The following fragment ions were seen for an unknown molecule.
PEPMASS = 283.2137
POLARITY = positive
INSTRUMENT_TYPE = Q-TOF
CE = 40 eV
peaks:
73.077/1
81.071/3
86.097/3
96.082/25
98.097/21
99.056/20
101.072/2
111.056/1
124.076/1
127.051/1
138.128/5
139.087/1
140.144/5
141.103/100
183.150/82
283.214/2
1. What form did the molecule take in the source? [M+H]+
2. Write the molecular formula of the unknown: C14H26N4O2
3. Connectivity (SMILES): CC(C)N1CCCC(CNC(=O)N2CCNC(=O)C2)C1
